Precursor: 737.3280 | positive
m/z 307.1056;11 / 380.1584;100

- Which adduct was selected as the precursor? [2M+Na]+
- Which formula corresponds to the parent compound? C19H23N3O4
- In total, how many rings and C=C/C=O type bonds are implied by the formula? 10
- Proposed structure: CNC(=O)CC1(O)CCCN(C(=O)Cn2ccc3ccccc3c2=O)C1
- What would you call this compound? 2-{3-hydroxy-1-[2-(1-oxo-1,2-dihydroisoquinolin-2-yl)acetyl]piperidin-3-yl}-N-methylacetamide
- Instrument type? Bruker timsTOF Pro 2
- Which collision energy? stepped 20/40/60 eV
- Collision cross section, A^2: 249.2
